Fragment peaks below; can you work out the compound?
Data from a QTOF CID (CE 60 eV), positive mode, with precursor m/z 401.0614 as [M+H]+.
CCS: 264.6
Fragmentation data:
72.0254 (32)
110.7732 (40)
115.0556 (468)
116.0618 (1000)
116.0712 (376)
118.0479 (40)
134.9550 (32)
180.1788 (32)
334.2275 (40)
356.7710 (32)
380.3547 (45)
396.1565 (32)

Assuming [M+H]+, subtracting the adduct gives 401.0614 - 1.0073 = 400.0541 Da for the neutral.
Elemental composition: C18H17BrN4O2, +1.6 ppm, RDBE 12.
Formulas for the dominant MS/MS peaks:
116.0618 C9H8+, loss of C9H10BrN4O2
115.0556 C9H7+, loss of C9H11BrN4O2
Spectrum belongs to N-(4-bromo-2,3-dihydro-1H-inden-1-yl)-5-methyl-2-(1-methyl-1H-pyrazol-4-yl)-1,3-oxazole-4-carboxamide (C18H17BrN4O2); structure given as Cc1oc(-c2cnn(C)c2)nc1C(=O)NC1CCc2c(Br)cccc21.
